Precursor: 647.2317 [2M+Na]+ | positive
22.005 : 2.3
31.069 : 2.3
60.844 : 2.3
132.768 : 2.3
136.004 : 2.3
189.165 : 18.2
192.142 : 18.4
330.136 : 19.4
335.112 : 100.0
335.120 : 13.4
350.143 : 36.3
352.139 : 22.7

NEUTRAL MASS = 312.1198
FORMULA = C14H15F3N4O
PRECURSOR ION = C28H30F6N8NaO2+
GROUPS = amide; aniline nitrogen; benzene ring; pyrazole; trifluoromethyl
SMILES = CN(C)c1cccc(C(=O)Nc2cc(C(F)(F)F)n(C)n2)c1
INSTRUMENT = Bruker timsTOF Pro 2
COLLISION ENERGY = stepped 20/40/60 eV
CCS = 254.2
